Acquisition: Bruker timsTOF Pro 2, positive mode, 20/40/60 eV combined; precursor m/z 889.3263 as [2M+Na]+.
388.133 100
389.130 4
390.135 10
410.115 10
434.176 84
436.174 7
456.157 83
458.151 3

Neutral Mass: 433.1671
Formula: C21H27N3O5S
Smiles: CCOC(=O)c1c(NC(=O)CN2C(=O)NC3(CCC(C)CC3)C2=O)sc2c1CCC2
